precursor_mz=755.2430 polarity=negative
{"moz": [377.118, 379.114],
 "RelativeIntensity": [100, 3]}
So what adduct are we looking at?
[2M-H]-
What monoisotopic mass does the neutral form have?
378.1249
Which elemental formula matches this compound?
C18H22N2O5S
Instrument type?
Bruker timsTOF Pro 2
Which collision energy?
20 eV
CCS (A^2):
252.8
